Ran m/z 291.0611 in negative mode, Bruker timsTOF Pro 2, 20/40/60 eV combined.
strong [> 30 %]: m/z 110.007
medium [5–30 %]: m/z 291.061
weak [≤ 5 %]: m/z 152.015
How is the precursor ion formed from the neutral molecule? [M-H]-. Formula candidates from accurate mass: C14H13FN2O2S (+0.7 ppm), C9H14ClFN6S (+3.6 ppm), C12H18FO3PS (-5.0 ppm), C7H10F2N8OS (+6.0 ppm), C9H19F2O4PS (-8.9 ppm); 56 CHNOPSFCl formulas within 10 ppm. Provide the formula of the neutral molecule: C14H13FN2O2S. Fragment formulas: 110.007 C5H4NS-. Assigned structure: O=C(CCSc1ccccn1)Nc1ccc(O)cc1F.
